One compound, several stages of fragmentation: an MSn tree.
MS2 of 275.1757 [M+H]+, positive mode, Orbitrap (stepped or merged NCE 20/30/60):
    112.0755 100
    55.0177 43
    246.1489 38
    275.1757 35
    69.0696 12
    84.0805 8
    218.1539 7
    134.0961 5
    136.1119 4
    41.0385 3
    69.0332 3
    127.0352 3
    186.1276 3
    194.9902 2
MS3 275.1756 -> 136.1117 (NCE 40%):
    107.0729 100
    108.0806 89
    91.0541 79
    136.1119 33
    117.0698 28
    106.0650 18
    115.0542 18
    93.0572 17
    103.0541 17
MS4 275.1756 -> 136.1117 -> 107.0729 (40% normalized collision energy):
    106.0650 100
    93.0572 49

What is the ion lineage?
C16H23N2O2+ -(C7H9NO2)-> C9H14N+ -(C2H5)-> C7H9N+
Elemental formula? C16H22N2O2
Candidate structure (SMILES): CCc1cc(NC(=O)C2(C)CCC(=O)NC2)ccc1C
